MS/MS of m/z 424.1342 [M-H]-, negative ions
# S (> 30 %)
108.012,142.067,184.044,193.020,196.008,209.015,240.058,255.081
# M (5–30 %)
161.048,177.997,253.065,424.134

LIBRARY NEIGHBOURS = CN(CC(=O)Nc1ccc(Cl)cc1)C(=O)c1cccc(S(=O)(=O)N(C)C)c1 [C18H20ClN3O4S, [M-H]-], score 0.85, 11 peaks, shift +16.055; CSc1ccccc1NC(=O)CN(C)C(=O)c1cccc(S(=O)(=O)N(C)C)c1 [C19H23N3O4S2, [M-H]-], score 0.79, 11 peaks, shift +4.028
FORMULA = C22H23N3O4S
FRAGMENTS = 255.081 C11H15N2O3S-; 253.065 C11H13N2O3S-; 196.008 C8H6NO3S-; 193.020 C9H7NO2S-; 184.044 C8H10NO2S-; 177.997 C8H4NO2S-; 142.067 C10H8N-; 108.012 C2H6NO2S-
SMILES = CN(CC(=O)Nc1cccc2ccccc12)C(=O)c1cccc(S(=O)(=O)N(C)C)c1
INSTRUMENT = Bruker timsTOF Pro 2
COLLISION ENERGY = 40 eV
CCS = 194.9
